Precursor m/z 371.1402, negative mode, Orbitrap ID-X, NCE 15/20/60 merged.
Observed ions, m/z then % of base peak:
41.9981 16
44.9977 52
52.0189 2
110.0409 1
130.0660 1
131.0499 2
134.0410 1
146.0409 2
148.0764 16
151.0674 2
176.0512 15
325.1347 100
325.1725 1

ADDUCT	[M+HCOO]-
FORMULA	C19H19FN2O2
SMILES	O=C(CCc1ccccc1)NC1CC(=O)N(c2ccc(F)cc2)C1
